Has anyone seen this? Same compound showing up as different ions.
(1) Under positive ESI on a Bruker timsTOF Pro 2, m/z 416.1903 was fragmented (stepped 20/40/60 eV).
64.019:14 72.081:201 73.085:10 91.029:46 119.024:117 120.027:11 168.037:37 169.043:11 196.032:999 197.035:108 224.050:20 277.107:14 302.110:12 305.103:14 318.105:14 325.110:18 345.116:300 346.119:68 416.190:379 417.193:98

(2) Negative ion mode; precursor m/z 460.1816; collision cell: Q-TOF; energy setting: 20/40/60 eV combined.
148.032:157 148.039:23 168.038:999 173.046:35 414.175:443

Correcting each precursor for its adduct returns 415.1830 from 416.1903 as [M+H]+; 415.1834 from 460.1816 as [M+HCOO]-.
FORMULA	C21H23F2N5O2
FRAGMENTS	from the [M+HCOO]- precursor, 414.175 C21H22F2N5O2-, 173.046 C8H5N4O-, 168.038 C7H4F2N3-
SMILES	COc1cccc(C(CNC(=O)c2ccc3nnc(C(F)F)n3c2)N2CCCC2)c1
